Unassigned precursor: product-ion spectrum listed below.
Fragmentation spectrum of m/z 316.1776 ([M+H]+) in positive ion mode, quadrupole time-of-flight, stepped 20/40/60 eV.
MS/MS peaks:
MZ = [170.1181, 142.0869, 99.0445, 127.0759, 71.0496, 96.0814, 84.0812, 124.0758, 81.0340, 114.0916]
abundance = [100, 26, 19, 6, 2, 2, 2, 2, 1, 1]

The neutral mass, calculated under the [M+H]+ assumption, is 316.1776 - 1.0073 = 315.1703 Da.
Of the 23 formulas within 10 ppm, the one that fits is C16H21N5O2 (+2.5 ppm, RDBE 9).
Breaking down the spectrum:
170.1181 C9H16NO2+, loss of C7H6N4
142.0869 C7H12NO2+, loss of C9H10N4
127.0759 C7H11O2+, loss of C9H11N5
99.0445 C5H7O2+, loss of C11H15N5
Identified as ethyl 1-[(1-phenyl-1H-1,2,3,4-tetrazol-5-yl)methyl]piperidine-3-carboxylate (C16H21N5O2); SMILES: CCOC(=O)C1CCCN(Cc2nnnn2-c2ccccc2)C1
